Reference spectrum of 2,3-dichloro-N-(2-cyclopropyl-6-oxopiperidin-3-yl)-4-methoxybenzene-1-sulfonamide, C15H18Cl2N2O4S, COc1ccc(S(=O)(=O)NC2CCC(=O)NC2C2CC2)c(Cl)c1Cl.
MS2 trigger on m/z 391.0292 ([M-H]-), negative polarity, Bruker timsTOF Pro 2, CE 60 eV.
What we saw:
Big peaks (>30%) at m/z 174.960; 159.950.
Mid-size peaks (5-30%) at m/z 77.966 [NO2S-]; 175.945; 253.943; 202.946; 212.068; 238.922.
Ion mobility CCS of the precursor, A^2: 261.8
